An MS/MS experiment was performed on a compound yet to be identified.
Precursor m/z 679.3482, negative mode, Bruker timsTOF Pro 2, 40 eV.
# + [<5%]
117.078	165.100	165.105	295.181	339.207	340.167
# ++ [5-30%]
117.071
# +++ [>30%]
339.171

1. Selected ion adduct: [2M-H]-
2. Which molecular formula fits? C20H24N2O3
3. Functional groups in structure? carboxylic acid, amide, benzene ring, pyrrolidine
4. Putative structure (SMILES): C1C(c2ccccc2)C(C(=O)O)CN1C(=O)c1cc(C)n(CC)c1C
